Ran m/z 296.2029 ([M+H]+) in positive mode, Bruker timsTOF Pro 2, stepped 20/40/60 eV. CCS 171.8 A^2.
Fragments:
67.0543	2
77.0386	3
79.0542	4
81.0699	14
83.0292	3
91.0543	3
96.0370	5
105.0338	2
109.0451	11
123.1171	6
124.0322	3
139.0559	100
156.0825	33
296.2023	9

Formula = C17H26FNO2
Rdbe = 5
Smiles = OCC(C)(NCc1cccc(OC)c1F)C1CCCCC1
